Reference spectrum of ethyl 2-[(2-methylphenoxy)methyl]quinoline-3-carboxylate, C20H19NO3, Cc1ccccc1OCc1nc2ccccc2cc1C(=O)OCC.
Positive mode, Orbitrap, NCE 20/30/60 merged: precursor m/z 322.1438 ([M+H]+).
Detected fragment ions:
130.0650 <20> <C9H8N+>; 143.0728 <58> <C10H9N+>; 145.0282 <2>; 158.0599 <62> <C10H8NO+>; 186.0548 <100> <C11H8NO2+>;
186.0915 <4> <C12H12NO+>; 214.0860 <27> <C13H12NO2+>; 215.0940 <21> <C13H13NO2+>; 261.0781 <3> <C17H11NO2+>; 276.1018 <9> <C18H14NO2+>;
294.1124 <15> <C18H16NO3+>; 322.1434 <56> <C20H20NO3+>
